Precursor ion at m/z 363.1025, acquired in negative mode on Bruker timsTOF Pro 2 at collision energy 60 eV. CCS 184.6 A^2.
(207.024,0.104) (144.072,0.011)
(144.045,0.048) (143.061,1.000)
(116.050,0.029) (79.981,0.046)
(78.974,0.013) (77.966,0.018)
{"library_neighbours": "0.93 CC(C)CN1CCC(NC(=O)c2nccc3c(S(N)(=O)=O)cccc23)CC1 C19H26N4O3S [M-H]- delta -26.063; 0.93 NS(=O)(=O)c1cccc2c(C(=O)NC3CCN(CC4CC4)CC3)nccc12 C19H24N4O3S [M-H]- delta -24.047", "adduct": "[M-H]-", "formula": "C17H20N2O5S", "rdbe": "9", "smiles": "O=C(O)C(CNS(=O)(=O)c1ccc2ncccc2c1)CC1CCOC1"}
